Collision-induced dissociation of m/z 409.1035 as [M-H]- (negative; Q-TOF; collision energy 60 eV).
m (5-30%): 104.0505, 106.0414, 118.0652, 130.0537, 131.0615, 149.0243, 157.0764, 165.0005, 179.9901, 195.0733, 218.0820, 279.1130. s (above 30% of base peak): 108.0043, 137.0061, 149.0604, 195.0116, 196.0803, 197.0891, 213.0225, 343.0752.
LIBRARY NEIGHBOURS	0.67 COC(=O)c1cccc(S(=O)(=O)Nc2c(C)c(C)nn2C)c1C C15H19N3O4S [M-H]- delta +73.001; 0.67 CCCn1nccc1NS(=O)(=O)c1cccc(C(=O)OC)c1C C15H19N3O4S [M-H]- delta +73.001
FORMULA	C19H20F2N2O4S
PRECURSOR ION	C19H19F2N2O4S-
GROUPS	ester; methoxy; tertiary amine; aniline nitrogen; sulfonamide; benzene ring
SMILES	COC(=O)c1cccc(S(=O)(=O)Nc2ccc3c(c2)CN(CC(F)F)C3)c1C
NAME	methyl 3-{[2-(2,2-difluoroethyl)-2,3-dihydro-1H-isoindol-5-yl]sulfamoyl}-2-methylbenzoate
